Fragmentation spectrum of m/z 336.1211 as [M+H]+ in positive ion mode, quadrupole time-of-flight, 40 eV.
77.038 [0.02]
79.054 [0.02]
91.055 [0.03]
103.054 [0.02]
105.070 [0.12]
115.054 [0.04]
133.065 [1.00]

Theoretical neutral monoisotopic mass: 335.1133
Formula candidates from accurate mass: C18H16F3NO2 (+1.5 ppm), C14H23Cl2N3O2 (-8.7 ppm), C21H13N5 (-9.8 ppm); 69 CHNOPSFCl formulas within 10 ppm
What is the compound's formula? C18H16F3NO2
Note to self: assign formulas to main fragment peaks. 133.065 C9H9O+; 115.054 C9H7+; 105.070 C8H9+
What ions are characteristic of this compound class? 91.055 = benzyl/tropylium
What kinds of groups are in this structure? amide, benzene ring, trifluoromethyl
Structure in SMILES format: O=C(CC1OCCc2ccccc21)Nc1ccccc1C(F)(F)F
